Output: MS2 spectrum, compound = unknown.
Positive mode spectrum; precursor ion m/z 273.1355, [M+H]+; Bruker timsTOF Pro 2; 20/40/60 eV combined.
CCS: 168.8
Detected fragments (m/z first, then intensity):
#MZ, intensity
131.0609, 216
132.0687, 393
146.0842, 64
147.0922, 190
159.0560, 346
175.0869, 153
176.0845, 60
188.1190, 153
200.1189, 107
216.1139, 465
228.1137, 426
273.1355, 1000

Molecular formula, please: C14H16N4O2. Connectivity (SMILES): Cc1cn2ccc(C(=O)NC3(C)CCNC3=O)cc2n1.
